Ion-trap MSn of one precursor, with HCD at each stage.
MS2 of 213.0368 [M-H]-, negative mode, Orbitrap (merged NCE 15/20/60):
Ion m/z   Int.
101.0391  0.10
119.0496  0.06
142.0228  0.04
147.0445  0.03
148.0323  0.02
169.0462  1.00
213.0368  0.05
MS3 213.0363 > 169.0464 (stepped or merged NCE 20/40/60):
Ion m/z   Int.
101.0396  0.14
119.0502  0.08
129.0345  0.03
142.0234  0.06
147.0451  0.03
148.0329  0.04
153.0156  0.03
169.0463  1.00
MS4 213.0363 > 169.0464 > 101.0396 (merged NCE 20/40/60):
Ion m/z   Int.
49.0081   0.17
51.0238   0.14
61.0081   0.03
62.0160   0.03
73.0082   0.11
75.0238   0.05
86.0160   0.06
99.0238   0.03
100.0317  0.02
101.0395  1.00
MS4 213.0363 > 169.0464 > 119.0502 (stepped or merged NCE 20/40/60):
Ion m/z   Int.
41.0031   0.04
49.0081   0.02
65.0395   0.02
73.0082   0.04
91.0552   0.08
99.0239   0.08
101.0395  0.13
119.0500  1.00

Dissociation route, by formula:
C10H7F2O3- -(CO2)-> C9H7F2O- -(CF2)-> C8H7O-
{"formula": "C10H8F2O3", "smiles": "c1(F)cc(F)c2c(c1)CC(C(=O)O)CO2"}
